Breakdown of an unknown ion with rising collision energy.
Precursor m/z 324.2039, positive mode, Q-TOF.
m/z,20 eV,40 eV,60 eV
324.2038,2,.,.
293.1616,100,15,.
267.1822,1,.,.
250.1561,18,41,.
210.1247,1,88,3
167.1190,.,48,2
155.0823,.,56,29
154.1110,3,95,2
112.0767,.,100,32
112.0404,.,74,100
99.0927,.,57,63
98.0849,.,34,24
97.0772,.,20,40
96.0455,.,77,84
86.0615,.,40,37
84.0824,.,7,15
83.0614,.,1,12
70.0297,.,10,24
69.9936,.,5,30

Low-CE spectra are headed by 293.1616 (C14H21N4O3+); high-CE spectra are headed by 112.0404 (C5H6NO2+).
Adduct	[M+H]+
Fragments	293.1616 C14H21N4O3+; 250.1561 C13H20N3O2+; 210.1247 C10H16N3O2+; 167.1190 C9H15N2O+; 155.0823 C7H11N2O2+; 112.0767 C6H10NO+; 112.0404 C5H6NO2+; 99.0927 C5H11N2+
Formula	C15H25N5O3
Smiles	CNC(=O)NC(=O)CCCN1CCN(Cc2cc(C)no2)CC1
